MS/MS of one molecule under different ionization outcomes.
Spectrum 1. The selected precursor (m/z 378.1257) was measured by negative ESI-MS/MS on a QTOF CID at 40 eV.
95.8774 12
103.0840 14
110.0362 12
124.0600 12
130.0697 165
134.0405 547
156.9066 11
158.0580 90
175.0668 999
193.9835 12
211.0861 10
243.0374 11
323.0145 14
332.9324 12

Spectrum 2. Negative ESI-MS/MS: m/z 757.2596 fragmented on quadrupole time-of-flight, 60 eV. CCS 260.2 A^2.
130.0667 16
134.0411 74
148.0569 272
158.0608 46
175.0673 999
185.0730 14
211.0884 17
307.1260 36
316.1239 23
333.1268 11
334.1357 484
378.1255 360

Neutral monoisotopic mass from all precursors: 379.1330 from 378.1257 as [M-H]-, 379.1334 from 757.2596 as [2M-H]-.
Molecular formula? C21H18FN3O3. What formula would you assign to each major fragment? from the [M-H]- precursor, 175.0668 C10H8FN2-. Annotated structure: c1(-n2ccc(C(=O)N3Cc4ccccc4CC3C(=O)O)n2)ccc(F)cc1C.
